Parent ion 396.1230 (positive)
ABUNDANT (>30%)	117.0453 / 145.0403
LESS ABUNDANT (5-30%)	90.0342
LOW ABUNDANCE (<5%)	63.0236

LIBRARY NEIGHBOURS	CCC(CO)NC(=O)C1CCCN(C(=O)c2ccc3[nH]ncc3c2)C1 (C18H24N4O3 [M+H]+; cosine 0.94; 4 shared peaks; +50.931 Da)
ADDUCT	[M+H]+
NEUTRAL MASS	395.1149
FORMULA	C20H18ClN5O2
FRAGMENTS	145.0403 C8H5N2O+, 117.0453 C7H5N2+
SMILES	c1c(Cl)ccc2c(=O)[nH]c(CN(CCC)C(=O)c3ccn4ccnc4c3)nc12
NAME	N-[(7-chloro-4-oxo-3,4-dihydroquinazolin-2-yl)methyl]-N-propylimidazo[1,2-a]pyridine-7-carboxamide
INSTRUMENT	Bruker timsTOF Pro 2
COLLISION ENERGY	60 eV
CCS	192.6
